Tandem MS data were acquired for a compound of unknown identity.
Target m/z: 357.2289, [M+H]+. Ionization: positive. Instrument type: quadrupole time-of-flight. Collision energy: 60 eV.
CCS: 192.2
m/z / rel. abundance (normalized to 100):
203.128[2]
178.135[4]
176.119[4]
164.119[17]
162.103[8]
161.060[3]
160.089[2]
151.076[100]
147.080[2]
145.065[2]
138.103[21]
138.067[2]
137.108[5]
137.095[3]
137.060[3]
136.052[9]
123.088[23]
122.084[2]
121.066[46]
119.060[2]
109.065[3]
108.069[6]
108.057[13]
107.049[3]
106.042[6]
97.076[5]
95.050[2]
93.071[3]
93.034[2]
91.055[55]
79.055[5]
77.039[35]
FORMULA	C20H28N4O2
SMILES	CCc1cc(NC2CCN(Cc3cc(OC)cc(OC)c3)C2)nc(C)n1
